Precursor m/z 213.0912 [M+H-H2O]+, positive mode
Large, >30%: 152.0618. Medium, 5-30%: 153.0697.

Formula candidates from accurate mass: C14H14O3 (+0.8 ppm), C9H17F3OS (-3.2 ppm), C9H15ClN4O (+4.6 ppm); 8 CHNOPSFCl formulas within 5 ppm
Suggest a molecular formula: C14H14O3
Biosynthetic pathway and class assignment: Shikimates and Phenylpropanoids > Styrylpyrones
Which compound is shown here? Kawain
Annotation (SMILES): COC1=CC(=O)OC(C=Cc2ccccc2)C1
MS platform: Orbitrap ID-X
Which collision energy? NCE 60%
